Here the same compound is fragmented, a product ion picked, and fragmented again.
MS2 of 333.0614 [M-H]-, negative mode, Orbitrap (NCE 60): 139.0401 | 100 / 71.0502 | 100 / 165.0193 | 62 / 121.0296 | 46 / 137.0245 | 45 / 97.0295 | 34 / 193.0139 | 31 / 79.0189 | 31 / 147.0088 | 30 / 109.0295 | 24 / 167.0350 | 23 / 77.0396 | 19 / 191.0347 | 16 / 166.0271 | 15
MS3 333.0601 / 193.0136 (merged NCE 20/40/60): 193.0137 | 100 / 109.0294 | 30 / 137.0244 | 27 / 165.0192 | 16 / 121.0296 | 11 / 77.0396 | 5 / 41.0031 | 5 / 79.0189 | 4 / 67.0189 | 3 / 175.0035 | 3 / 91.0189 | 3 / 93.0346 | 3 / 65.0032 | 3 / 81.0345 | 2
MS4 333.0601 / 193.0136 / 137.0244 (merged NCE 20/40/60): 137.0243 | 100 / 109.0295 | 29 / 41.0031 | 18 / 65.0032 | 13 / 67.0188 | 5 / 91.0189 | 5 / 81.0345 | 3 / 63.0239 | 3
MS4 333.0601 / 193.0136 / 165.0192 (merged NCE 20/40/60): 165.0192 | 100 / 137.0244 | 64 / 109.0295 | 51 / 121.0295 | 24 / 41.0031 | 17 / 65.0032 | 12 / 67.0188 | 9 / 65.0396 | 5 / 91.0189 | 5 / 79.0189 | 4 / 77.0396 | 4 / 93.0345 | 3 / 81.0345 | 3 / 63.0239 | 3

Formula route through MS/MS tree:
C16H13O8-, minus C7H8O3 gives C9H5O5-, minus C2O2 gives C7H5O3-
C16H13O8-, minus C7H8O3 gives C9H5O5-, minus CO gives C8H5O4-
1. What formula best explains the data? C16H14O8
2. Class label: Phenylpropanoids and polyketides > Flavonoids > Flavans
3. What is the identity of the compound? Cedrin
4. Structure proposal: Cc1c(O)cc2c(c1O)C(=O)C(O)C(c1cc(O)c(O)c(O)c1)O2
